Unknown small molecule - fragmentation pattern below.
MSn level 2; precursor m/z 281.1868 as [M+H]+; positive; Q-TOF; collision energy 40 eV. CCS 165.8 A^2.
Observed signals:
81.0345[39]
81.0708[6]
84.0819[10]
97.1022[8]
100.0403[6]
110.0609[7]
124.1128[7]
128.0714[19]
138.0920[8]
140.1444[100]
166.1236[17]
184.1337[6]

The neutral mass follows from [M+H]+ as 281.1868 - 1.0073 = 280.1795 Da.
10 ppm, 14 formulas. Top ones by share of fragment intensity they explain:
C15H24N2O3 +3.0 ppm, 100%
C13H26F2N2S +3.7 ppm, 56%
C13H21FN6 -5.9 ppm, 56%
C9H25N6O2P +6.6 ppm, 77%
C10H22F2N6O -10.0 ppm, 59%
Note: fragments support C15H24N2O3 best. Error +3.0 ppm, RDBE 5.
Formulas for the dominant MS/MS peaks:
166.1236 C10H16NO+, loss of C5H9NO2
140.1444 C9H18N+, loss of C6H7NO3
138.0920 C8H12NO+, loss of C7H13NO2
128.0714 C6H10NO2+, loss of C9H15NO
97.1022 C7H13+, loss of C8H12N2O3
84.0819 C5H10N+, loss of C10H15NO3; tetrahydropyridinium (piperidine type)
81.0345 C5H5O+, loss of C10H20N2O2
Fragment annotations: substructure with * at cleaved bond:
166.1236 *C(=O)N1CCC(C(C)(C)C)C(*)C1
140.1444 *C1CN(*)CCC1C(C)(C)C
128.0714 *C(=O)N1CCC(*)C(O)C1
97.1022 *CCC(*)C(C)(C)C
Spectrum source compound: CC(C)(C)C1CCN(C(=O)NCc2ccco2)CC1O, C15H24N2O3.
